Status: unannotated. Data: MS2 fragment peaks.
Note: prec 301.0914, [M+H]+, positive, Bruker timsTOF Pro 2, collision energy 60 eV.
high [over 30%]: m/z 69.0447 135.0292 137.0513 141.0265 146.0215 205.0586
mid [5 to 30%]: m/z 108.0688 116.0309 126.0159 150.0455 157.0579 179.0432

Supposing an [M+H]+ ion, M works out to 301.0914 - 1.0073 = 300.0841 Da.
48 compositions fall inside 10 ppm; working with C12H11F3N4O2 (+2.4 ppm; RDBE 8).
Explaining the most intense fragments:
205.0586 C8H8F3N2O+, loss of C4H4N2O
179.0432 C6H6F3N2O+, loss of C6H6N2O
146.0215 C6H3F3N+, loss of C6H9N3O2
116.0309 C5H4F2N+, loss of C7H8FN3O2
69.0447 C3H5N2+, loss of C9H7F3N2O2
This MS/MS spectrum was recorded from CC(C(=O)Nc1cc(C(F)(F)F)c[nH]c1=O)n1ccnc1, which has the formula C12H11F3N4O2.
